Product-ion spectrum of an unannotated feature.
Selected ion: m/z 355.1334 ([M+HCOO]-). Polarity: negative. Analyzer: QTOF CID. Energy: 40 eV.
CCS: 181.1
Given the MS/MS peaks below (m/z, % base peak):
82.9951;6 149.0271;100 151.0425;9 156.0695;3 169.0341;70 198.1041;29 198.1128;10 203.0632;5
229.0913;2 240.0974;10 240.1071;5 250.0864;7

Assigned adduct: [M+HCOO]-. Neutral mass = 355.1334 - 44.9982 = 310.1352 Da.
formula_candidates=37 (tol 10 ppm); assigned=C13H16F2N6O; error=-0.5 ppm; rdbe=8
Fragment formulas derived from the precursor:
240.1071 C10H12F2N5-, loss of C4H5NO3
169.0341 C6H3F2N4-, loss of C8H14N2O3
151.0425 C6H4FN4-, loss of C8H13FN2O3
149.0271 C6H2FN4-, loss of C8H15FN2O3
Assign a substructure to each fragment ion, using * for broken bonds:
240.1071 *C(CCC)N(*)c1ccc2nnc(C(F)F)n2n1
169.0341 *c1ccc2nnc(C(F)F)n2n1
The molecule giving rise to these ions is CCCC1C(=O)NCCN1c1ccc2nnc(C(F)F)n2n1 (C13H16F2N6O).
